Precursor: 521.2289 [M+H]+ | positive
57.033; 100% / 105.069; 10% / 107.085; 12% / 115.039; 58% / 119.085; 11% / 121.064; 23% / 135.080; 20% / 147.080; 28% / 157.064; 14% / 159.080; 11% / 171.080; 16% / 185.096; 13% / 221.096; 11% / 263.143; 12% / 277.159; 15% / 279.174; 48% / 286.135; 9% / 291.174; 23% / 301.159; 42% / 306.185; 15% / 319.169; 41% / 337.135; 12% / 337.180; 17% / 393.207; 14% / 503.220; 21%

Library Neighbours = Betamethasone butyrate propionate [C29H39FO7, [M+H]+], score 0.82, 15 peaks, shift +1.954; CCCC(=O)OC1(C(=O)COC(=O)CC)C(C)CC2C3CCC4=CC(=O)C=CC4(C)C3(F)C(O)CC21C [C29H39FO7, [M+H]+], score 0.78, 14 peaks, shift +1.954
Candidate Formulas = C17H30ClF5N10O (+0.7 ppm), C30H31ClF2N4 (+2.1 ppm), C28H37ClO7 (-2.2 ppm), C21H34ClF5N4O3 (-4.5 ppm); 172 CHNOPSFCl formulas within 5 ppm
Formula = C28H37ClO7
Precursor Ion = C28H38ClO7+
Fragments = 503.220 C28H36ClO6+; 337.180 C22H25O3+; 171.080 C12H11O+; 147.080 C10H11O+; 135.080 C9H11O+; 121.064 C8H9O+; 115.039 C5H7O3+; 57.033 C3H5O+
Class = Lipids and lipid-like molecules > Steroids and steroid derivatives > Pregnane steroids
Groups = ester, ketone, alcohol, steroid-type tetracycle
Smiles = C(C)C(=O)OCC(=O)C1(OC(=O)CC)C(C)CC2C3CCC4=CC(=O)C=CC4(C)C3(Cl)C(O)CC21C
Name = Beclomethasone dipropionate
Instrument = Orbitrap ID-X, MSn scans merged into one pseudo-MS2
Collision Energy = merged NCE 15/20/40/60
